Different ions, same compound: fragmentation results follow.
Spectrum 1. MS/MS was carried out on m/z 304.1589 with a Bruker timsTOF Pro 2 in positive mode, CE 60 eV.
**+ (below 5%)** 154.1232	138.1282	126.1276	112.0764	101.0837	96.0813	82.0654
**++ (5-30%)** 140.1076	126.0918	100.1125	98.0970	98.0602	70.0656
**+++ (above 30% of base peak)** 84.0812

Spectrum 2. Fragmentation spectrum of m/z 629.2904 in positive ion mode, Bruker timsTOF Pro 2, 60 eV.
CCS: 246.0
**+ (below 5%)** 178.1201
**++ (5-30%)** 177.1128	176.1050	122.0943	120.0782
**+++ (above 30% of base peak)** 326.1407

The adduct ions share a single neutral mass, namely 303.1516 from 304.1589 as [M+H]+, 303.1506 from 629.2904 as [2M+Na]+.
1. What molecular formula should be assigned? C14H25NO4S
2. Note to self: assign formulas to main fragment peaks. from the [M+H]+ precursor, 140.1076 C8H14NO+, 126.0918 C7H12NO+, 98.0970 C6H12N+, 98.0602 C5H8NO+, 84.0812 C5H10N+
3. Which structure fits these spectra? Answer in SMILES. CC1OCCC1S(=O)(=O)C(C)C(=O)N1CCCCCC1
